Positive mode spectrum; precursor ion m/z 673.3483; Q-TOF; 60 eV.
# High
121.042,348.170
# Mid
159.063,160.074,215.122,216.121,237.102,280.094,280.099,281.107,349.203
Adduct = [2M+Na]+
Formula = C19H23N3O2
Smiles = n1oc2c(c1C(=O)N(c1ccccn1)C1CCCC1)CCCCC2
Name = N-cyclopentyl-N-(pyridin-2-yl)-4H,5H,6H,7H,8H-cyclohepta[d][1,2]oxazole-3-carboxamide
